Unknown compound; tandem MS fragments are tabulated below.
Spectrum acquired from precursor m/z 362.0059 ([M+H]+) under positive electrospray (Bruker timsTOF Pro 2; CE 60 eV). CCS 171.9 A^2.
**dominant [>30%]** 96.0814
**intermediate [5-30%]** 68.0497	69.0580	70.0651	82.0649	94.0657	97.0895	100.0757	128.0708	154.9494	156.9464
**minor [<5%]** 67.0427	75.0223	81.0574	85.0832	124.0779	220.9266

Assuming [M+H]+, subtracting the adduct gives 362.0059 - 1.0073 = 360.9986 Da for the neutral.
The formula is C13H16BrNO4S (+0.8 ppm, RDBE 6).
Going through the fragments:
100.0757 C5H10NO+, loss of C8H7BrO3S
97.0895 C6H11N+, loss of C7H6BrO4S
96.0814 C6H10N+, loss of C7H7BrO4S
82.0649 C5H8N+, loss of C8H9BrO4S
70.0651 C4H8N+, loss of C9H9BrO4S; pyrrolinium (proline/pyrrolidine immonium)
Putative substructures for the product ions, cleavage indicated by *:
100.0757 *C(=O)C1CCCN1*
97.0895 *CCN1CCCC1*
96.0814 *CCN1CCCC1*
82.0649 *CN1CCCC1*
Structure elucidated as O=C(O)C1CCCN1CCS(=O)(=O)c1cccc(Br)c1; its formula is C13H16BrNO4S.
